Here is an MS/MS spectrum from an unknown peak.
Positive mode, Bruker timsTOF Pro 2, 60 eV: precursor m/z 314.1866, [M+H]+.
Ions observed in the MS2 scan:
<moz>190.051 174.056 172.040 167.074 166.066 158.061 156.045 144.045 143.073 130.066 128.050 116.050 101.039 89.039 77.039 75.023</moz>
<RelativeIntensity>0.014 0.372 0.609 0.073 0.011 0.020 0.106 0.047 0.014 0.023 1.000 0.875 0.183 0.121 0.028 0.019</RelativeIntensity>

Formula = C18H23N3O2
Smiles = O(CCC)c1nc2ccccc2cc1C(=O)N1CCCNCC1
